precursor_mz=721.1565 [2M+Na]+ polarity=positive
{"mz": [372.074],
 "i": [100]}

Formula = C17H11F4N3O
Instrument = Bruker timsTOF Pro 2
Collision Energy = stepped 20/40/60 eV
Ccs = 243.7
